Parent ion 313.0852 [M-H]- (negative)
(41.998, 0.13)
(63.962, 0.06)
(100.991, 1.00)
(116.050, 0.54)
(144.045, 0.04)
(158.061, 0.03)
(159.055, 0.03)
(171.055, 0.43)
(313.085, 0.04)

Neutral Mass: 314.0934
Candidate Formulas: C16H14F4O2 (-1.6 ppm), C12H21F2O3PS (+2.4 ppm), C17H10N6O (+2.8 ppm), C16H15ClN4O (-3.1 ppm); 32 CHNOPSFCl formulas within 5 ppm
Formula: C16H15ClN4O
Fragments: 171.055 C10H7N2O-, 116.050 C8H6N-, 100.991 C3H2ClN2-
Smiles: O=C(c1cc2ccccc2[nH]1)N1CC(Cn2cc(Cl)cn2)C1
Instrument: Orbitrap ID-X
Collision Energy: 45% (normalized)
